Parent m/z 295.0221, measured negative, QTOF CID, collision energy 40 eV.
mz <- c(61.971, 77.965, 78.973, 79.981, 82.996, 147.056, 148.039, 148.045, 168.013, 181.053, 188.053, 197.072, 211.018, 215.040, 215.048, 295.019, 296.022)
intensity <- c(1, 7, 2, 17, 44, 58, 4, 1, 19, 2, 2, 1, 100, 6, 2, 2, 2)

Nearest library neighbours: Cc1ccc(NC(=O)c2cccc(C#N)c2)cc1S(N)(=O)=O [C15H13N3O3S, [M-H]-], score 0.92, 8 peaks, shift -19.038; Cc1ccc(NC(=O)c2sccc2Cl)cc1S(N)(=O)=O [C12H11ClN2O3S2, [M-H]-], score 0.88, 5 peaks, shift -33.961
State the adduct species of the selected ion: [M-H]-
Which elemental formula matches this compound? C12H12N2O3S2
What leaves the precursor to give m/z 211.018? C4H4S
Unsaturation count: 8
Structure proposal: Cc1ccc(NC(=O)c2ccsc2)cc1S(N)(=O)=O
